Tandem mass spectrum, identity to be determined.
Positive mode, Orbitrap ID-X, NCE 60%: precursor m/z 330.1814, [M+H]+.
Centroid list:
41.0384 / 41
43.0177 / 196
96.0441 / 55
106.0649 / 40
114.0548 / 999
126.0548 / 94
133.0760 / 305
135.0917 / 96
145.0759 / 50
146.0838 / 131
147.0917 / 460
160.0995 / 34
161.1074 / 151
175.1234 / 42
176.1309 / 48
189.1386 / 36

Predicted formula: C18H23N3O3. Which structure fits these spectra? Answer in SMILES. c1cccc2c1N(C)CCC(C)N2C(=O)COCc1cc(C)on1.
